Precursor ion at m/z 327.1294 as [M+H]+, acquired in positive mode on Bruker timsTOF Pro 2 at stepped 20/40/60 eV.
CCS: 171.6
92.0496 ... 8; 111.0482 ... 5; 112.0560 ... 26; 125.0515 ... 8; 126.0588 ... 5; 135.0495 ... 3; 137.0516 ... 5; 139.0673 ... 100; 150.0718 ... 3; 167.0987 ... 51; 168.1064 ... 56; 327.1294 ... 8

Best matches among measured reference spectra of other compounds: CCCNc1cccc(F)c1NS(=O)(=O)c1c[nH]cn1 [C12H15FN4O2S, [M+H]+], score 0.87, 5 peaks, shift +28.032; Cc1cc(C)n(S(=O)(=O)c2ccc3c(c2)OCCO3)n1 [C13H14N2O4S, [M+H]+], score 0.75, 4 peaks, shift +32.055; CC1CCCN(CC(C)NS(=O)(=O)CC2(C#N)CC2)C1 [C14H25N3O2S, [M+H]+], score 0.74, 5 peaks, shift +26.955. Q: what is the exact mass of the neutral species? 326.1213. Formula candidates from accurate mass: C13H26O5S2 (-0.1 ppm), C14H19FN4O2S (+2.6 ppm), C9H22N6O3S2 (+8.1 ppm), C8H20Cl2N10 (-8.7 ppm); 55 CHNOPSFCl formulas within 10 ppm. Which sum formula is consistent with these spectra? C14H19FN4O2S. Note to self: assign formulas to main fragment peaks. 167.0987 C9H12FN2+; 139.0673 C7H8FN2+; 112.0560 C6H7FN+. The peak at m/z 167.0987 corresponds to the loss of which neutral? C5H8N2O2S. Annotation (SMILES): S(=O)(=O)(Nc1c(F)cccc1NCCC)c1cn(C)c(C)n1.
